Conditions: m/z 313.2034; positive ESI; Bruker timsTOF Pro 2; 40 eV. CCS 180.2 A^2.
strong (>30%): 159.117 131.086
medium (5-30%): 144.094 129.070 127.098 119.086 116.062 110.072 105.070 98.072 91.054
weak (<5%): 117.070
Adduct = [M+H]+
Formula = C18H24N4O
Precursor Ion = C18H25N4O+
Smiles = CCn1cnnc1CNC(=O)C1(c2cc(C)cc(C)c2)CCC1
